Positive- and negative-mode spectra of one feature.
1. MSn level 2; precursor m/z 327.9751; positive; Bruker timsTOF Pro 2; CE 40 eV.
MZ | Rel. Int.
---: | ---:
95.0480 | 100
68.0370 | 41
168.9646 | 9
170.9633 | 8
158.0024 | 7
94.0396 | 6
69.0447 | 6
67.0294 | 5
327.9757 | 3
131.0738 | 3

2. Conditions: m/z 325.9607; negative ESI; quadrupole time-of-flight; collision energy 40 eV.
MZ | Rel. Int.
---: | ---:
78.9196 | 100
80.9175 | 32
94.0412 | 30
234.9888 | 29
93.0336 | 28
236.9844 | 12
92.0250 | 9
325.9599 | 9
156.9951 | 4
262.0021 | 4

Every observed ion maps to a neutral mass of 326.9678 from 327.9751 as [M+H]+; 326.9680 from 325.9607 as [M-H]-.
1. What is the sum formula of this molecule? C11H10BrN3O2S
2. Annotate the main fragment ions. from the [M+H]+ precursor, 168.9646 C7H6Br+, 158.0024 C4H4N3O2S+, 94.0396 C4H4N3+
3. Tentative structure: Cc1c(Br)cccc1S(=O)(=O)Nc1cnccn1
